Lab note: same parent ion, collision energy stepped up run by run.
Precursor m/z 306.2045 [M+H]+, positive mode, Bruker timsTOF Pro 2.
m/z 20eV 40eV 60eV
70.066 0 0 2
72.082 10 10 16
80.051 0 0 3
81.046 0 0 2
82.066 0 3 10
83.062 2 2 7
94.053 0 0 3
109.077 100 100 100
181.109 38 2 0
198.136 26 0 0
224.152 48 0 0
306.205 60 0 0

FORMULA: C14H23N7O
SMILES: CC(NC(=O)Nc1cnn(CCN(C)C)c1)c1cnn(C)c1
NAME: 3-{1-[2-(dimethylamino)ethyl]-1H-pyrazol-4-yl}-1-[1-(1-methyl-1H-pyrazol-4-yl)ethyl]urea
